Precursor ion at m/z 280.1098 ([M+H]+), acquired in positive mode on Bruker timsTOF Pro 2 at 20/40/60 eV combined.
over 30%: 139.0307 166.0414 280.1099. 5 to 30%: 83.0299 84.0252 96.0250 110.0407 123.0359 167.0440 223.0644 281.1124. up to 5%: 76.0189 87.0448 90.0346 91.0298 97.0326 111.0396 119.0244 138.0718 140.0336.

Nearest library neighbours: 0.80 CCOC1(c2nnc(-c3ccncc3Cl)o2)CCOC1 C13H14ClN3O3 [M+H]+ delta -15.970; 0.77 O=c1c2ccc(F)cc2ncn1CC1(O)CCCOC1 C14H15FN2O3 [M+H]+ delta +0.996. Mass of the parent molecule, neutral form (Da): 279.1019. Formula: C13H14FN3O3. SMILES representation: CCOC1(c2nnc(-c3ccncc3F)o2)CCOC1.
